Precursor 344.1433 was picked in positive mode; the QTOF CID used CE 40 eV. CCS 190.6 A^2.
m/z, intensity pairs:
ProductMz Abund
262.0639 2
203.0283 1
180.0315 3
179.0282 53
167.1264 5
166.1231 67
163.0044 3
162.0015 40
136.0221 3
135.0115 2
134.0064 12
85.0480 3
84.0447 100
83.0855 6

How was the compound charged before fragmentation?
[M+H]+
Exercise: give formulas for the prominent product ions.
179.0282 C8H7N2OS+; 166.1231 C10H16NO+; 162.0015 C8H4NOS+; 134.0064 C7H4NS+; 84.0447 C4H6NO+; 83.0855 C6H11+
What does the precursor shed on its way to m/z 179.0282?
C10H15NO
What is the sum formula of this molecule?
C18H21N3O2S
Ring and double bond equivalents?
10
Output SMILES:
O=C(NC1CC(=O)N(C2CCCCC2)C1)c1cnc2ccsc2c1
